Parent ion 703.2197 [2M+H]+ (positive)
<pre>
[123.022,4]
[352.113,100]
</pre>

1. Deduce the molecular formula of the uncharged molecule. C16H18FN3O3S
2. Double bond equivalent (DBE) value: 9
3. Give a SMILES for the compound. O=C(c1cccc(F)c1)N1CCCS(=O)(=O)CC1c1cnn(C)c1
4. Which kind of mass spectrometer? Bruker timsTOF Pro 2
5. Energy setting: 40 eV
6. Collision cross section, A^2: 258.4
